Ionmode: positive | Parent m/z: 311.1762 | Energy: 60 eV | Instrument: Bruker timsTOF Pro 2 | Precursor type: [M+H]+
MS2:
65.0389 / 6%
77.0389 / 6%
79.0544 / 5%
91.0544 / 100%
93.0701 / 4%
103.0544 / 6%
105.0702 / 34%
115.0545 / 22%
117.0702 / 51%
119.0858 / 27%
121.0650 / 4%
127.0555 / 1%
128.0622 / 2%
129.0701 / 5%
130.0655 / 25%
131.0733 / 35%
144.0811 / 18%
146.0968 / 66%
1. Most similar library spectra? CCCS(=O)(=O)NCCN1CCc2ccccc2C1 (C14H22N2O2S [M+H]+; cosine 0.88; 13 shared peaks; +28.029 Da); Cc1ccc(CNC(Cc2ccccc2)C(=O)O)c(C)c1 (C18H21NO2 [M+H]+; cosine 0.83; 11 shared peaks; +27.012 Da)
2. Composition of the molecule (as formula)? C19H22N2O2
3. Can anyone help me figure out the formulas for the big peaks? 146.0968 C10H12N+; 117.0702 C9H9+; 91.0544 C7H7+
4. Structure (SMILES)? COc1ccccc1CNC(=O)CN1CCc2ccccc2C1
5. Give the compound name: N-[(2-methoxyphenyl)methyl]-2-(1,2,3,4-tetrahydroisoquinolin-2-yl)acetamide
